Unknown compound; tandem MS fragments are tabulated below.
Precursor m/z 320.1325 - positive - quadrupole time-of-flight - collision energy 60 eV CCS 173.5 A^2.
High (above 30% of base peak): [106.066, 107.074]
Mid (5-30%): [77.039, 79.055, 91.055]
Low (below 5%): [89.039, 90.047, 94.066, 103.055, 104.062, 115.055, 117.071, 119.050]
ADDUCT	[M+H]+
NEUTRAL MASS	319.1242
FORMULA	C17H21NO3S
RDBE	8
GROUPS	methoxy; aniline nitrogen; sulfonamide; benzene ring
SMILES	COc1ccc(C(C)C)cc1S(=O)(=O)Nc1ccccc1C
